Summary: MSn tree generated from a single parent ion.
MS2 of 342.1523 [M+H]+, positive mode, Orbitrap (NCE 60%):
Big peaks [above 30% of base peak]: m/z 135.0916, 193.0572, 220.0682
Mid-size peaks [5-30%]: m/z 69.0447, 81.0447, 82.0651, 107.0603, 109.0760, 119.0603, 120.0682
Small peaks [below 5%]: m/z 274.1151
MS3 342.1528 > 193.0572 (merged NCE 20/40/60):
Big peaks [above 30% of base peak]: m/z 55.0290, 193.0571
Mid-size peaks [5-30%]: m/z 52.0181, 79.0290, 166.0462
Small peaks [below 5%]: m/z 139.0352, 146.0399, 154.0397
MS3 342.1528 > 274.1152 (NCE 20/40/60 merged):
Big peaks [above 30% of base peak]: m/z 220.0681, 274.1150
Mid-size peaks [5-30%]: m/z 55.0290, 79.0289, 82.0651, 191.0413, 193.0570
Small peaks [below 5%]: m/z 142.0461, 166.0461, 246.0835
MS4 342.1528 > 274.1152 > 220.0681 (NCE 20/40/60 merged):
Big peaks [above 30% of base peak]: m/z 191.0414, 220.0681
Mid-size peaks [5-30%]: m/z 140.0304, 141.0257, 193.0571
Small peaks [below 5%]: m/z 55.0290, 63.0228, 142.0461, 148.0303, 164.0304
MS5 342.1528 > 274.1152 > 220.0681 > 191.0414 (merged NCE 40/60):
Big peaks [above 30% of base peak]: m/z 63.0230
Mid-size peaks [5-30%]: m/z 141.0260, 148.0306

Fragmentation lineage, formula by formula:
C18H18F2N5+ -(C8H11N3)-> C10H7F2N2+
C18H18F2N5+ -(C3H4N2)-> C15H14F2N3+ -(C4H6)-> C11H8F2N3+ -(CH3N)-> C10H5F2N2+
Formula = C18H17F2N5
Smiles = Fc1cccc(F)c1-c1ccc(N2CCC(c3ncc[nH]3)CC2)nn1
